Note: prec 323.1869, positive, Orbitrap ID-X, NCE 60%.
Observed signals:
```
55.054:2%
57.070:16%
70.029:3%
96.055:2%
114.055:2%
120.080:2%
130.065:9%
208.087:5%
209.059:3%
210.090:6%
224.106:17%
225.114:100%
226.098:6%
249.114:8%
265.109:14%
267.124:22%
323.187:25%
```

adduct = [M+H]+
formula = C19H22N4O
smiles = Cc1c(-c2cccc(NC(=O)CC(C)(C)C)c2)nc2ncccn12
